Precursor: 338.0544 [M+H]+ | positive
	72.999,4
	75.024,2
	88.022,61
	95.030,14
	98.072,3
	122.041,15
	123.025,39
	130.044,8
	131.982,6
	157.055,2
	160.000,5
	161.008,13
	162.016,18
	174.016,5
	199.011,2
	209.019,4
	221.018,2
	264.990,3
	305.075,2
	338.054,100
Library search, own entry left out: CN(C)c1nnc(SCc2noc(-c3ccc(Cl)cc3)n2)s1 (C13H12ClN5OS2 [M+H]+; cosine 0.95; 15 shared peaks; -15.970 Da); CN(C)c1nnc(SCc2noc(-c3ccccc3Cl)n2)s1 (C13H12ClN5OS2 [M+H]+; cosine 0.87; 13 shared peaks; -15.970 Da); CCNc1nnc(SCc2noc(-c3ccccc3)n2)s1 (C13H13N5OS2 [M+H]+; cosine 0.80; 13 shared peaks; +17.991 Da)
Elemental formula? C13H12FN5OS2
Annotate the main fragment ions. 209.019 C9H6FN2OS+; 160.000 C4H6N3S2+; 95.030 C6H4F+
What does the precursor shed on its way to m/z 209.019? C4H7N3S
Q: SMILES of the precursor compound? CN(C)c1nnc(SCc2noc(-c3ccc(F)cc3)n2)s1
MS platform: Bruker timsTOF Pro 2
CE: stepped 20/40/60 eV
CCS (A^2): 172.6
